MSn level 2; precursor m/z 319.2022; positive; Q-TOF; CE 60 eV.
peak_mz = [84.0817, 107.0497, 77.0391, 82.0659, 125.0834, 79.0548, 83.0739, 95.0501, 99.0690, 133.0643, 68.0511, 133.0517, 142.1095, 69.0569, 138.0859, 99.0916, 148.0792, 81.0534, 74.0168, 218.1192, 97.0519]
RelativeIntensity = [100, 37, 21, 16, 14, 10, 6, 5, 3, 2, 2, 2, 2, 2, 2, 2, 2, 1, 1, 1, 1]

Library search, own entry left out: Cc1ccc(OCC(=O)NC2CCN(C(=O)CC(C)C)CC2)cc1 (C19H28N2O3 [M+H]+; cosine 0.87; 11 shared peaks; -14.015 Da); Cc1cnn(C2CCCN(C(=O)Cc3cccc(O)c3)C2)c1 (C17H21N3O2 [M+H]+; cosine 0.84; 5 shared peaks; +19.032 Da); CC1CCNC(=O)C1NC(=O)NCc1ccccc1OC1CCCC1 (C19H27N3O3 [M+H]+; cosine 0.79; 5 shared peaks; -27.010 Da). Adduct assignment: [M+H]+. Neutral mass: 318.1943. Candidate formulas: C11H26N8OS (-0.3 ppm), C18H26N2O3 (+1.8 ppm), C16H23FN6 (-6.0 ppm), C18H26F4 (-6.7 ppm), C16H25F3N2O (+9.5 ppm); 17 CHNOPSFCl formulas within 10 ppm. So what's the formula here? C18H26N2O3. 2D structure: CC(C)CC(=O)N1CCC(NC(=O)COc2ccccc2)CC1.
